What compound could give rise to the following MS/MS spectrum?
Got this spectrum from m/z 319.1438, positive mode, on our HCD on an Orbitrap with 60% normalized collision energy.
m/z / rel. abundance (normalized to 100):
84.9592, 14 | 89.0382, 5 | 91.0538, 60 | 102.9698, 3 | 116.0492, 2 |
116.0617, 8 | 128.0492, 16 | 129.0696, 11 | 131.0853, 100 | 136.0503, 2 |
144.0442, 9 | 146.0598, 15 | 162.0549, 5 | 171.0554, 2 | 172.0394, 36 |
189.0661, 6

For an [M+H]+ ion, the uncharged species has mass 319.1438 - 1.0073 = 318.1365 Da.
Tolerance 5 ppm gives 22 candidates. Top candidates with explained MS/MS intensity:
C20H18N2O2 -1.0 ppm, 94%
C11H20FN6O2P -1.3 ppm, 86%
C13H18N8S -3.1 ppm, 85%
C17H19FN2O3 -4.5 ppm, 94%
Tie-break: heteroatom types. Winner C20H18N2O2 (-1.0 ppm, RDBE 13); runner-up C17H19FN2O3 needs more element kinds.
The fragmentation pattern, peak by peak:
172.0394 C10H6NO2+, loss of C10H13N
146.0598 C9H8NO+, loss of C11H11NO
131.0853 C10H11+, loss of C10H8N2O2
128.0492 C9H6N+, loss of C11H13NO2
91.0538 C7H7+, loss of C13H12N2O2; benzyl/tropylium
Final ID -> CC1Cc2ccccc2C1NC(=O)c1c[nH]c(=O)c2ccccc12 | C20H18N2O2
